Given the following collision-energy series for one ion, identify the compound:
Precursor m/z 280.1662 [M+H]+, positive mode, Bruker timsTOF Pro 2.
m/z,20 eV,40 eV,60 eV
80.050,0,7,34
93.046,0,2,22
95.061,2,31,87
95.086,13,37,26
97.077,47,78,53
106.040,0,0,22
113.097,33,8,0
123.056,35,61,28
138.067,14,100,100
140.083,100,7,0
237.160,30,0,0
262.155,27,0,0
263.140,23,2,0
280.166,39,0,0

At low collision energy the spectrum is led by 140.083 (C6H10N3O+); at high energy, 138.067 (C6H8N3O+) takes over.
{"fragments": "263.140 C14H19N2O3+; 262.155 C14H20N3O2+; 237.160 C13H21N2O2+; 140.083 C6H10N3O+; 138.067 C6H8N3O+; 123.056 C6H7N2O+; 113.097 C7H13O+; 106.040 C5H4N3+", "formula": "C14H21N3O3", "smiles": "CCC1OCCCC1C(=O)Nc1cc(C(N)=O)n(C)c1", "name": "4-(2-ethyloxane-3-amido)-1-methyl-1H-pyrrole-2-carboxamide"}
